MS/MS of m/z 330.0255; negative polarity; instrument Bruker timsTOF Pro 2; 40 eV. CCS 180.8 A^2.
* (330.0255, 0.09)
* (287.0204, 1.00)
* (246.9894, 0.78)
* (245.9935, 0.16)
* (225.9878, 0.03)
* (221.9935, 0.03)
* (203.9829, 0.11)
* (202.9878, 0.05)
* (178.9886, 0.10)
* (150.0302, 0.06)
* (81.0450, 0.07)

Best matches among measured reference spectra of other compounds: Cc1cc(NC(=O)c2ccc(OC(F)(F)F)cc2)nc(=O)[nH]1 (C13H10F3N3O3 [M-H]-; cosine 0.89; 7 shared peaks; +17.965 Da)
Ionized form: [M-H]-
Formula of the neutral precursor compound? C13H9ClF3N3O2
Composition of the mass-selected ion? C13H8ClF3N3O2-
Interpreted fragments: 203.9829 C8H2ClF3N-; 178.9886 C7H3ClF3-; 150.0302 C6H4N3O2-; 81.0450 C4H5N2-
Groups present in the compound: amide; benzene ring; pyrimidine; trifluoromethyl; aryl chloride
Enter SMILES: Cc1cc(NC(=O)c2cc(Cl)cc(C(F)(F)F)c2)nc(=O)[nH]1
